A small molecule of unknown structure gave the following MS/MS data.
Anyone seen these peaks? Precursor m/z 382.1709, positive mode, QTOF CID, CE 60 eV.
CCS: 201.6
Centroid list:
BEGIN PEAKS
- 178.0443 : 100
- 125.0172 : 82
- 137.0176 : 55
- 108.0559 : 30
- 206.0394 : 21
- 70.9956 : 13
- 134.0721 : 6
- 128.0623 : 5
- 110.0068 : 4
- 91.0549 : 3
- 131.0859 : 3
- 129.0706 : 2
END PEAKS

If [M+H]+ is correct, the neutral compound is 382.1709 - 1.0073 = 381.1636 Da.
formula_candidates=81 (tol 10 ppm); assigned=C20H23N5OS; error=+3.4 ppm; rdbe=12
Explaining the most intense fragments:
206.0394 C9H8N3OS+, loss of C11H16N2
178.0443 C8H8N3S+, loss of C12H16N2O
137.0176 C6H5N2S+, loss of C14H19N3O
128.0623 C10H8+, loss of C10H16N5OS
125.0172 C5H5N2S+, loss of C15H19N3O
110.0068 C5H4NS+, loss of C15H20N4O
The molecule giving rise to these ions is Cc1nc(-c2cnn(C)c2)sc1C(=O)N1CC(CN)C(c2ccccc2)C1 (C20H23N5OS).
